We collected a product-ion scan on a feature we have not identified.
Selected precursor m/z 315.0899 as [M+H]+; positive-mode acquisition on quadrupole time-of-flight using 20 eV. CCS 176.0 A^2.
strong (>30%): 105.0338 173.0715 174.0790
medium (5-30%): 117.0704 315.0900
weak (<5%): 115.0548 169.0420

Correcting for [M+H]+, the parent compound comes out at 315.0899 - 1.0073 = 314.0826 Da.
Formula: C17H15ClN2O2, +1.3 ppm, RDBE 11 (one of 63 candidates at 10 ppm).
Sub-formulas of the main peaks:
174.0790 C10H10N2O+, loss of C7H6ClO
173.0715 C10H9N2O+, loss of C7H7ClO
169.0420 C9H10ClO+, loss of C8H6N2O
117.0704 C9H9+, loss of C8H7ClN2O2
105.0338 C7H5O+, loss of C10H11ClN2O
ID: c1(Cl)ccc(OC(C)c2nnc(-c3ccccc3)o2)cc1C  FORMULA: C17H15ClN2O2
